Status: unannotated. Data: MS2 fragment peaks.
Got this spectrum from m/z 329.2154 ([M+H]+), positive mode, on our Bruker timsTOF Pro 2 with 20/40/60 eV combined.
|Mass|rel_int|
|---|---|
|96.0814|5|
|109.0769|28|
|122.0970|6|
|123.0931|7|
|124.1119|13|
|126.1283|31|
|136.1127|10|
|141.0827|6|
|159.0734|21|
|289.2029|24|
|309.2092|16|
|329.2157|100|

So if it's [M+H]+, the molecule itself is 329.2154 - 1.0073 = 328.2081 Da.
At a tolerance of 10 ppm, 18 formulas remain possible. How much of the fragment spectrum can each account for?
C18H30ClFN2 -0.1 ppm, 69%
C11H24N10O2 -0.8 ppm, 56%
C16H26F2N4O +2.0 ppm, 86%
C16H29FN4S -4.8 ppm, 59%
C19H25FN4 +5.5 ppm, 69%
Checked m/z 159.0734 again - fits C7H9F2N2+ under C16H26F2N4O, nothing fits under C19H25FN4.
C16H26F2N4O explains the most fragment signal, so it is taken as the formula (+2.0 ppm, 5 rings plus double bonds).
Which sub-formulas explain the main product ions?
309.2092 C16H26FN4O+, loss of hydrogen fluoride (FH)
289.2029 C16H25N4O+, loss of F2H2
159.0734 C7H9F2N2+, loss of C9H18N2O
141.0827 C7H10FN2+, loss of C9H17FN2O
126.1283 C8H16N+, loss of C8H11F2N3O
124.1119 C8H14N+, loss of C8H13F2N3O
122.0970 C8H12N+, loss of C8H15F2N3O
96.0814 C6H10N+, loss of C10H17F2N3O
So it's CCN1CCC(CNC(=O)Cc2c(C)nn(C(F)F)c2C)CC1, which fits C16H26F2N4O.
